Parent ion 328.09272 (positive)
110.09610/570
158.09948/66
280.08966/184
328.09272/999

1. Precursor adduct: [M+H]+
2. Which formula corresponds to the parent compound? C16H19ClFNOS
3. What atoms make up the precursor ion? C16H20ClFNOS+
4. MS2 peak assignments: 280.08966 C15H16ClFNO+, 158.09948 C8H16NS+, 110.09610 C7H12N+
5. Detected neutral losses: CH4S (methanethiol) to 280.08966
6. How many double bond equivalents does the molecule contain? 7
7. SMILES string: CSC1CC2CCC(C1)N2C(=O)Cc1c(F)cccc1Cl
8. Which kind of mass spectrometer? Orbitrap ID-X
9. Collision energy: NCE 20
